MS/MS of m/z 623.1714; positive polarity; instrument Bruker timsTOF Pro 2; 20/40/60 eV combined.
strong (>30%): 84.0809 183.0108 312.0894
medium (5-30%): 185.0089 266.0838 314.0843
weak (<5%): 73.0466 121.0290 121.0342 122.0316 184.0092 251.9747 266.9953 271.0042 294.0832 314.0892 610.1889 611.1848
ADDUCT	[2M+H]+
NEUTRAL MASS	311.0827
FORMULA	C14H17NO5S
PRECURSOR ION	C28H35N2O10S2+
FRAGMENTS	312.0894 C14H18NO5S+, 183.0108 C8H7O3S+, 84.0809 C5H10N+
GROUPS	carboxylic acid; amide; sulfone; benzene ring
SMILES	CC(C(=O)O)N(C(=O)c1ccc(S(C)(=O)=O)cc1)C1CC1
